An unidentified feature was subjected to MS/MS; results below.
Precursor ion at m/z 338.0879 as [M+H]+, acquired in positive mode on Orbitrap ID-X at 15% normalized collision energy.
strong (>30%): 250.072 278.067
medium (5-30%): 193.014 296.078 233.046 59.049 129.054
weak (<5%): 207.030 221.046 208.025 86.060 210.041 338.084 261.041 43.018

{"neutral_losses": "C2H2O (ketene) to 296.078, C2H4O2 (acetic acid) to 278.067", "formula": "C16H19NO3S2", "smiles": "CC(=O)OC(C)(C)C(=O)NCCc1ccc(-c2cccs2)s1"}
